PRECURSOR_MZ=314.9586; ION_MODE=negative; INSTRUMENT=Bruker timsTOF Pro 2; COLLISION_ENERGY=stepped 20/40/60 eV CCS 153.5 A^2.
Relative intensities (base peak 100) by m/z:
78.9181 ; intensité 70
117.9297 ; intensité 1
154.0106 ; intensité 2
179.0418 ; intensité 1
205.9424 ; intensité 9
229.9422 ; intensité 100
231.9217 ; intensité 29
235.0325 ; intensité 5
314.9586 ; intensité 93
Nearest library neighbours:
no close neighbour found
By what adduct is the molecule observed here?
[M-H]-
What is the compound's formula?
C11H7BrF2N2O2
Major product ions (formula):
231.9217 C7HBrF2NO-; 205.9424 C6H3BrF2N-; 78.9181 Br-
Fingerprint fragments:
78.9181 = bromide
How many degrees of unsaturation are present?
8
2D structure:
Cc1cc(C(=O)Nc2cc(F)cc(F)c2Br)on1
